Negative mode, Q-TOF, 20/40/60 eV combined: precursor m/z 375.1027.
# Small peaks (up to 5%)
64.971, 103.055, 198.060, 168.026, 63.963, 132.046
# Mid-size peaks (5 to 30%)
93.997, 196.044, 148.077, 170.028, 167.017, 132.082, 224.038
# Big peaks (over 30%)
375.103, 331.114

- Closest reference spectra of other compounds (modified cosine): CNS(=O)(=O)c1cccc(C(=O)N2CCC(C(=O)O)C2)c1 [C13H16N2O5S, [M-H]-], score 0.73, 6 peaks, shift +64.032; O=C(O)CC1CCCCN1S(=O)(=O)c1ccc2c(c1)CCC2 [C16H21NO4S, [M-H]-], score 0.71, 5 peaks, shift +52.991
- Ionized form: [M-H]-
- If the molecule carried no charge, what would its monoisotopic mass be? 376.1093
- Which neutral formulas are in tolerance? C18H20N2O5S (+1.8 ppm), C17H25ClO5S (-3.0 ppm), C15H18F2N2O7 (+4.7 ppm), C10H16F4N6O5 (-4.9 ppm), C13H20F4N2O4S (+5.3 ppm); 137 CHNOPSFCl formulas within 10 ppm
- Composition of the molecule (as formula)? C18H20N2O5S
- Give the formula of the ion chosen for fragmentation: C18H19N2O5S-
- Assigned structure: CNS(=O)(=O)c1ccc(CCC(=O)NCc2ccc(C(=O)O)cc2)cc1
